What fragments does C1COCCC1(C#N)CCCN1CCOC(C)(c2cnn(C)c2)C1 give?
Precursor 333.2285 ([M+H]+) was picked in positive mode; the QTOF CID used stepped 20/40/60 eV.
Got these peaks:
ABUNDANT (> 30 %): [333.230 [C18H29N4O2+]; 251.176 [C14H23N2O2+]]
LESS ABUNDANT (5–30 %): [195.150 [C11H19N2O+]; 181.122 [C11H17O2+]; 150.103 [C8H12N3+]; 123.091 [C7H11N2+]; 99.068; 95.061 [C5H7N2+]]
LOW ABUNDANCE (≤ 5 %): [288.195; 122.097 [C8H12N+]; 121.077 [C7H9N2+]; 94.066 [C6H8N+]]
CCS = 175.5
